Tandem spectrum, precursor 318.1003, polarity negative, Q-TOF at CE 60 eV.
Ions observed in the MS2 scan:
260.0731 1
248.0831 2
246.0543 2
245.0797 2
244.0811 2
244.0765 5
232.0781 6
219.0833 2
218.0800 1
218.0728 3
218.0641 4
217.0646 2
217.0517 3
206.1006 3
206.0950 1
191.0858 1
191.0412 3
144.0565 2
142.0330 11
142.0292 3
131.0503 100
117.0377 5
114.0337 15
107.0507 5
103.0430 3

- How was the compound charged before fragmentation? [M-H]-
- Chemical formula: C17H13N5O2
- Substructure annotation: amide, benzene ring, furan
- Candidate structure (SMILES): o1c(C(=O)Nc2cccc(-c3nnn[nH]3)c2)cc2cc(C)ccc12
- Name: 5-methyl-N-[3-(1H-1,2,3,4-tetrazol-5-yl)phenyl]-1-benzofuran-2-carboxamide
